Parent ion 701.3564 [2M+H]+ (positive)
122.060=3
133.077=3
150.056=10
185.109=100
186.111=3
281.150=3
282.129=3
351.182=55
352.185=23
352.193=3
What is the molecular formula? C20H22N4O2. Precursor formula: C40H45N8O4+. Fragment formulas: 351.182 C20H23N4O2+, 185.109 C12H13N2+, 150.056 C8H8NO2+. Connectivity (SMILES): O=c1cc(C(=O)N2CCCC2c2nc3ccccc3n2C)cc(CC)[nH]1. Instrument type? Bruker timsTOF Pro 2. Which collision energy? 60 eV. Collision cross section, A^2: 262.9.
